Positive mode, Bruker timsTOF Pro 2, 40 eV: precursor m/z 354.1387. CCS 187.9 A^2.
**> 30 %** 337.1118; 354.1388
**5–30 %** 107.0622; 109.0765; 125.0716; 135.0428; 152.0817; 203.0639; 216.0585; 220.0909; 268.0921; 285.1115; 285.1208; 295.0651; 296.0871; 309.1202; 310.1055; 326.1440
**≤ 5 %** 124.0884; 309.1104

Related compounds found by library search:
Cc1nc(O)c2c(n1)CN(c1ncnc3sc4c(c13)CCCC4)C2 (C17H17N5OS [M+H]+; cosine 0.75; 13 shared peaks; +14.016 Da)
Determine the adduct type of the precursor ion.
[M+H]+
Neutral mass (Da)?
353.1310
What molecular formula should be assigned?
C18H19N5OS
Give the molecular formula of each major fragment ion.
337.1118 C18H17N4OS+; 295.0651 C15H11N4OS+; 220.0909 C11H14N3S+; 216.0585 C11H10N3S+; 135.0428 C6H5N3O+
Losses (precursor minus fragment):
H3N (ammonia) to 337.1118
Which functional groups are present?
thiophene, pyrimidine
Give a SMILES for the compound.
Cc1nc(O)c2c(n1)CN(c1ncnc3sc4c(c13)CCC(C)C4)C2
